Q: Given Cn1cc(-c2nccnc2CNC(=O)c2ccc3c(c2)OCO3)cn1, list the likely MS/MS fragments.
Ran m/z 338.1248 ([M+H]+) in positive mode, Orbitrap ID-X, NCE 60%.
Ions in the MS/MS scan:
strong (>30%): 149.023 [C8H5O3+]
medium (5-30%): 65.038 [C5H5+] 121.028 [C7H5O2+]
weak (<5%): 139.039
